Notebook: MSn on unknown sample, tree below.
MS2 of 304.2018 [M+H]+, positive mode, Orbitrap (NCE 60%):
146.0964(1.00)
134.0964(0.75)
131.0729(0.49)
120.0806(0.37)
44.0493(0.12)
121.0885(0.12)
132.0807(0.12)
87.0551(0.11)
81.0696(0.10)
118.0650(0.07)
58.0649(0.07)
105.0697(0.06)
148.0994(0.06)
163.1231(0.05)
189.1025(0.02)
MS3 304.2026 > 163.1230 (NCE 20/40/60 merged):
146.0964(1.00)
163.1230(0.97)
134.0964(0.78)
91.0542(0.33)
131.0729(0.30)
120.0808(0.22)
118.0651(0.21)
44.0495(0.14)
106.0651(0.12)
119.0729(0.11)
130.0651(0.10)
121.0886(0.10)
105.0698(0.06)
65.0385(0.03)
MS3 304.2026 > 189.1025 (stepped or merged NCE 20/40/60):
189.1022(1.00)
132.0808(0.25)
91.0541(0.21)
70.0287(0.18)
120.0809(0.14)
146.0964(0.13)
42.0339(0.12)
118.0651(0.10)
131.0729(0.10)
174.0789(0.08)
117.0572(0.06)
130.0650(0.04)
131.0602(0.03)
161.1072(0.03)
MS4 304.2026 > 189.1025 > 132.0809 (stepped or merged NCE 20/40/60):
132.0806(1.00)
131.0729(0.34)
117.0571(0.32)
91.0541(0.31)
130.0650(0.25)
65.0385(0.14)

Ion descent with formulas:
C17H26N3O2+ -(C7H11NO2)-> C10H15N2+
C17H26N3O2+ -(C6H13NO)-> C11H13N2O+ -(C2H3NO)-> C9H10N+
Question: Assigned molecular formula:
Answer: C17H25N3O2
Question: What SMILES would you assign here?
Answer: CN1CCN(C(=O)NC2CCC(O)CC2)Cc2ccccc21
